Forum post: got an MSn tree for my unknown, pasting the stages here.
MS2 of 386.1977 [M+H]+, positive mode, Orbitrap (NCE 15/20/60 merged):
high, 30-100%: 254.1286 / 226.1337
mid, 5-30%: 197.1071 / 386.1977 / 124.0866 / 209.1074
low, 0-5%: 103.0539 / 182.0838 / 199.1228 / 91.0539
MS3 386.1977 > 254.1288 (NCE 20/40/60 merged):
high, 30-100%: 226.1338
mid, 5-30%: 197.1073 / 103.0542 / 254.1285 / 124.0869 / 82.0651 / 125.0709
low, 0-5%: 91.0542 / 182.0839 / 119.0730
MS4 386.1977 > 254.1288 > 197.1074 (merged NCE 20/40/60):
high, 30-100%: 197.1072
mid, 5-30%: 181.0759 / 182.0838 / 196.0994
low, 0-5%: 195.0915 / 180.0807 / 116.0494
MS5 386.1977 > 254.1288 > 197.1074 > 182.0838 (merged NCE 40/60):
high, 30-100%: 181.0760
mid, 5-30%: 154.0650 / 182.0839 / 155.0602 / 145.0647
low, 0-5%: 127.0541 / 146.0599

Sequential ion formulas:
C23H24N5O+ -(C8H8N2)-> C15H16N3O+ -(C2H3NO)-> C13H13N2+ -(CH3)-> C12H10N2+
Question: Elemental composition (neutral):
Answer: C23H23N5O
Question: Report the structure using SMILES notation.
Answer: Cc1cc(C)nc(NC(Cc2ccccc2)C(=O)Nc2cccc3[nH]ccc23)n1
